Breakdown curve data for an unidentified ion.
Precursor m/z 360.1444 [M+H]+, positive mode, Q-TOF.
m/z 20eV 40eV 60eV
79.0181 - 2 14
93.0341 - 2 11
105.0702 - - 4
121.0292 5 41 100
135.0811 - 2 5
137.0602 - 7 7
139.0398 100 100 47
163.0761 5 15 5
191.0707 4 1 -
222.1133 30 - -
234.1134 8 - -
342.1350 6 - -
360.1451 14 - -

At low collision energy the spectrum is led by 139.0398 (C7H7O3+); at high energy, 121.0292 (C7H5O2+) takes over.
formula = C19H21NO6
smiles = COc1ccc2c(c1)OCC(C(=O)N(C)Cc1cc(C(=O)O)c(C)o1)C2
